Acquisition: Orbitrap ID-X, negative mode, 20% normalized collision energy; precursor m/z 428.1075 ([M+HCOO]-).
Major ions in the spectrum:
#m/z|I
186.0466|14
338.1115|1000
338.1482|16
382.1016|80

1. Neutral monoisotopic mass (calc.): 383.1093
2. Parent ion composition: C18H17F3N3O6-
3. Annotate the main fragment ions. 382.1016 C17H15F3N3O4-; 338.1115 C16H15F3N3O2-
4. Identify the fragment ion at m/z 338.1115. C16H15F3N3O2-
5. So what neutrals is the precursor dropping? CH2O2 (formic acid from the adduct) to 382.1016
6. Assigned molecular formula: C17H16F3N3O4
7. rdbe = 10
8. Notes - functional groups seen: carboxylic acid; amide; benzene ring; pyrazole; trifluoromethyl
9. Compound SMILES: O=C(O)c1cnn(-c2cccc(NC(=O)C3CCCOC3)c2)c1C(F)(F)F
